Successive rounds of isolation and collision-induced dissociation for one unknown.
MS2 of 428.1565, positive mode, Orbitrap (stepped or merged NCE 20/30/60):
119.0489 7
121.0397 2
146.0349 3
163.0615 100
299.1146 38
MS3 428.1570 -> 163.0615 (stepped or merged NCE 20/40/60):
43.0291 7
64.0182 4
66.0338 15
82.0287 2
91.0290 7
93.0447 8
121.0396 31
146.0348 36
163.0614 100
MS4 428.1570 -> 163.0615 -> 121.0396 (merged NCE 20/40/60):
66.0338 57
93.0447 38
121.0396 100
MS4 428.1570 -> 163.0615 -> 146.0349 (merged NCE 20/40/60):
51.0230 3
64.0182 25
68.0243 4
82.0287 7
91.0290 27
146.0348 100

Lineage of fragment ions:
C20H22N5O6+ -(C13H15NO5)-> C7H7N4O+ -(CH2N2)-> C6H5N2O+
C20H22N5O6+ -(C13H15NO5)-> C7H7N4O+ -(H3N)-> C7H4N3O+
1. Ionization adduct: [M+H]+
2. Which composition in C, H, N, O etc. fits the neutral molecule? C20H21N5O6
3. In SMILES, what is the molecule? Nc1nc(=O)c2c(CCc3ccc(C(=O)NC(CCC(=O)O)C(=O)O)cc3)c[nH]c2[nH]1
